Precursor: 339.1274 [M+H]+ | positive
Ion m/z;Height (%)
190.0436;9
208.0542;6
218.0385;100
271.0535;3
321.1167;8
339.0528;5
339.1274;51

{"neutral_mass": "338.1201", "candidate_formulas": "C18H18N4OS (0.0 ppm), C10H19F5N4OS (+0.4 ppm), C9H18F4N4O5 (-3.6 ppm); 36 CHNOPSFCl formulas within 5 ppm", "formula": "C18H18N4OS", "smiles": "Cc1ccc(NC(=O)CSc2ncn(-c3ccccc3)n2)c(C)c1", "name": "N-(2,4-dimethylphenyl)-2-[(1-phenyl-1H-1,2,4-triazol-3-yl)sulfanyl]acetamide", "instrument": "Orbitrap ID-X", "collision_energy": "15% (normalized)"}
